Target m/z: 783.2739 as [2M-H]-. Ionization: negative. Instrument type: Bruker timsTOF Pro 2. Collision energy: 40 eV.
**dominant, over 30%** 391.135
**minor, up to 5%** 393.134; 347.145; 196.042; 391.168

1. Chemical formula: C19H24N2O5S
2. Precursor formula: C38H47N4O10S2-
3. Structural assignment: O=C(O)C1CC2CCCCC2N1C(=O)c1ccc(N2CCCS2(=O)=O)cc1
4. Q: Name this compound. 1-[4-(1,1-dioxo-1lambda6,2-thiazolidin-2-yl)benzoyl]-octahydro-1H-indole-2-carboxylic acid
